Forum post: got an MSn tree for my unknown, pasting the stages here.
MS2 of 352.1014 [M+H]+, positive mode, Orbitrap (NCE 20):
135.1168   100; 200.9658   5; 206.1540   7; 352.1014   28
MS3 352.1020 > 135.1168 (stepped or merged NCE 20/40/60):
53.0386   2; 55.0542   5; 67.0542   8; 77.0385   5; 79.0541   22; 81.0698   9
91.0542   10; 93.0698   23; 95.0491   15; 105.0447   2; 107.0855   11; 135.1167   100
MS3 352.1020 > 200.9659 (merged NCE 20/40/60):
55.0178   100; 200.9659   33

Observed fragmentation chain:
C16H23BrN3O+ -(C6H8BrN3O)-> C10H15+
C16H23BrN3O+ -(C10H17N)-> C6H6BrN2O+
- Which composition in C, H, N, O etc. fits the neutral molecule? C16H22BrN3O
- Canonical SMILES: C1C2CC3CC1CC(NC(=O)CCn1cc(Br)cn1)(C3)C2
